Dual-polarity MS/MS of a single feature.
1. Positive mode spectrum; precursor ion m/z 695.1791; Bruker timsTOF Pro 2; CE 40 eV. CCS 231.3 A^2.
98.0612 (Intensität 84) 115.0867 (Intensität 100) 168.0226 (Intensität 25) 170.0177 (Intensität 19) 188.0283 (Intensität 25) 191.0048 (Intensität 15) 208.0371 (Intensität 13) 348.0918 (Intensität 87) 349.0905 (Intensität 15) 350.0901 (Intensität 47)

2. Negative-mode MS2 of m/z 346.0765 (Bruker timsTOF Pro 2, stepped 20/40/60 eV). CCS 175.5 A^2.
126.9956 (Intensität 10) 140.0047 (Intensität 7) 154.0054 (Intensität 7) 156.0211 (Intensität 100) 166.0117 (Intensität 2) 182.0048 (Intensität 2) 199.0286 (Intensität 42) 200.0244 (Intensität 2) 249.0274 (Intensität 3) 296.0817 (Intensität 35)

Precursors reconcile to 347.0859 from 695.1791 as [2M+H]+, 347.0838 from 346.0765 as [M-H]-.
Predicted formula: C14H16ClF2N3O3. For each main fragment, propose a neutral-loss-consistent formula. from the [M-H]- precursor, 296.0817 C13H15ClN3O3-, 126.9956 C6H4ClO-. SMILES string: C(=O)(NCc1cc(Cl)ccc1OC(F)F)NC1CC(=O)N(C)C1.
